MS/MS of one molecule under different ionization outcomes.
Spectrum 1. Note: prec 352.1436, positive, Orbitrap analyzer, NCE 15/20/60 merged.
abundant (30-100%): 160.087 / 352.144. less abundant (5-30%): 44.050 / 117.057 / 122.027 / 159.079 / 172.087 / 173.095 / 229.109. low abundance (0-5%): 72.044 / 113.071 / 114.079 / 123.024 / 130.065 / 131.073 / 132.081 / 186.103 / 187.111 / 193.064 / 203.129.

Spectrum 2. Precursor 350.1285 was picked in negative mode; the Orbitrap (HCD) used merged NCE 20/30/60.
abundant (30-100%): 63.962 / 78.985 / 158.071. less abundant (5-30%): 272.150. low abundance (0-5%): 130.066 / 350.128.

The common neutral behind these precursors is 351.1363 from 352.1436 as [M+H]+, 351.1358 from 350.1285 as [M-H]-.
1. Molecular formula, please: C15H21N5O3S
2. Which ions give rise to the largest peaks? from the [M+H]+ precursor, 229.109 C12H13N4O+; 172.087 C10H10N3+; 160.087 C9H10N3+; 122.027 C3H8NO2S+; 44.050 C2H6N+
3. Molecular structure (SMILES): Cc1cc(-c2ccncc2)nn1CCNC(=O)CN(C)S(C)(=O)=O
